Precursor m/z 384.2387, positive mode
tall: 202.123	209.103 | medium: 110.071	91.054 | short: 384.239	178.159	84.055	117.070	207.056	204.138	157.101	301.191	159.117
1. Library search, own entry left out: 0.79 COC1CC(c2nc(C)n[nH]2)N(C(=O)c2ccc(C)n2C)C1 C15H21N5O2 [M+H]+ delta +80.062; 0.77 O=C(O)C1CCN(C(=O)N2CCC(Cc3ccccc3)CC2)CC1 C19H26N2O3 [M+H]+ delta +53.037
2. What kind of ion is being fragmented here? [M+H]+
3. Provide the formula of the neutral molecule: C21H29N5O2
4. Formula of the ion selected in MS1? C21H30N5O2+
5. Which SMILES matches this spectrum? COC1CC(c2nncn2C)N(C(=O)N2CCC(Cc3ccccc3)CC2)C1
6. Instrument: Orbitrap ID-X
7. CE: NCE 30
